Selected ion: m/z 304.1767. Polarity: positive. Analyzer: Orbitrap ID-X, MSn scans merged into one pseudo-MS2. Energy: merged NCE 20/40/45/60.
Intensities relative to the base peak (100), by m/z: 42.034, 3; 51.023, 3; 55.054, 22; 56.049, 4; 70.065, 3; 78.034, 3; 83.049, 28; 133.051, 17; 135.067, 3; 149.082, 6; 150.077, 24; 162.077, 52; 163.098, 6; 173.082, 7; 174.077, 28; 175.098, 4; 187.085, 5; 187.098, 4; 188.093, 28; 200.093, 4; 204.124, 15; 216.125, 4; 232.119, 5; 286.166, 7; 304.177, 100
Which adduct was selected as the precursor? [M+H]+. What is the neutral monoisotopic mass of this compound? 303.1695. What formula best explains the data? C15H21N5O2. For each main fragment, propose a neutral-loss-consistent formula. 204.124 C10H14N5+, 188.093 C9H10N5+, 174.077 C8H8N5+, 162.077 C7H8N5+, 150.077 C6H8N5+, 133.051 C6H5N4+, 83.049 C5H7O+, 55.054 C4H7+. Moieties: morpholine; pyrazole; pyrimidine. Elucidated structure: C1(C)(C)CN(c2ncnc3c2cnn3C)CC2(CCOC2)O1.
